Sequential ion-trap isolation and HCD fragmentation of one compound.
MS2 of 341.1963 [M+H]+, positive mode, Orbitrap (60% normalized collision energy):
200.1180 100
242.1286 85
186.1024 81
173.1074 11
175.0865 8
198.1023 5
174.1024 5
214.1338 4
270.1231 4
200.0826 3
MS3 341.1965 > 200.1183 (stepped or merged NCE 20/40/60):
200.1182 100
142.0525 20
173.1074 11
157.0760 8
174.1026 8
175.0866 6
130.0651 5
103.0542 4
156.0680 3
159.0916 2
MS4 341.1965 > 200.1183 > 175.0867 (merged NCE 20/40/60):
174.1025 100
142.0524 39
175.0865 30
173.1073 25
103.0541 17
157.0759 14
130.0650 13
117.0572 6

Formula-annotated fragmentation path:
C19H25N4O2+ -(C7H11NO2)-> C12H14N3+
Formula: C19H24N4O2
Output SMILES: c1(C)cc(C)nc2nc(N3CCOC(C(=O)N4CCCC4)C3)ccc12
